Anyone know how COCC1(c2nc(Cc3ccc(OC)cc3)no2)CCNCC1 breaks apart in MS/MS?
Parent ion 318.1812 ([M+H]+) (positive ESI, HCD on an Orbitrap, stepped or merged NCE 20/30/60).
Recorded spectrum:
67.0539(4); 78.0461(2); 91.0539(9); 95.0488(6); 95.0852(3); 96.0805(10); 121.0645(100); 139.1117(2); 148.0628(3); 156.1017(7); 163.0423(3); 163.0865(12); 169.0971(2); 256.1449(4); 286.1557(6); 318.1817(21)
